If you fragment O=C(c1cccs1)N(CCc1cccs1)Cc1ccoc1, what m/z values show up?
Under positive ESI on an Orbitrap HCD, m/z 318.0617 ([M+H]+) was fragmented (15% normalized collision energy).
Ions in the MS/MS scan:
80.0493 = 5
81.0333 = 100
97.0105 = 6
110.9898 = 73
111.0262 = 35
123.0262 = 5
128.0164 = 39
140.0164 = 27
154.0321 = 5
190.0687 = 9
191.0526 = 43
208.0430 = 50
220.0430 = 54
250.0358 = 21
318.0623 = 47
